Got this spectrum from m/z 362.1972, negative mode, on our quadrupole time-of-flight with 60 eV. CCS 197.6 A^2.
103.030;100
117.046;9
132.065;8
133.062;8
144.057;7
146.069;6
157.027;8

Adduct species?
[M-H]-
Which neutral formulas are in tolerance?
C13H29N7O3S (-2.2 ppm), C21H25N5O (-3.9 ppm), C9H28F2N9O2P (-7.4 ppm), C19H30N3O2P (-8.5 ppm), C17H33NO5S (-9.5 ppm); 34 CHNOPSFCl formulas within 10 ppm
Molecular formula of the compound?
C21H25N5O
Formula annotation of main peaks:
133.062 C7H7N3-, 117.046 C7H5N2-, 103.030 C6H3N2-
Q: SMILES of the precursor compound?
N1(Cc2ccccc2)CCC(NC(=O)CN(C)c2ccc(C#N)cn2)CC1
